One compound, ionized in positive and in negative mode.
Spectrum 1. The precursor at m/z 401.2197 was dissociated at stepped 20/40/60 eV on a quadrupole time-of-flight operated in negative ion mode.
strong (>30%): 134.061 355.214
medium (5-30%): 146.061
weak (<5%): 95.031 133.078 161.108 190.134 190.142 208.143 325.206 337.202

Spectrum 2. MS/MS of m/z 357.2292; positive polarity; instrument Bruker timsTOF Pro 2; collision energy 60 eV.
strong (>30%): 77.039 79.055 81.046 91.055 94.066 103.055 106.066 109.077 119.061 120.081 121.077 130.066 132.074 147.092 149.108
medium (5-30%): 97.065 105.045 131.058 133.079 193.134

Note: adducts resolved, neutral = 356.2215 from 401.2197 as [M+HCOO]-; 356.2219 from 357.2292 as [M+H]+.
Q: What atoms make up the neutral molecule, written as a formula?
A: C20H28N4O2
Q: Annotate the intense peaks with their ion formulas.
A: from the [M+HCOO]- precursor, 355.214 C20H27N4O2-, 325.206 C19H25N4O-, 161.108 C10H13N2-, 146.061 C9H8NO-, 134.061 C8H8NO-
Q: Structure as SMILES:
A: CCn1nccc1C1OCCCC1CNCCc1cccc(C(N)=O)c1
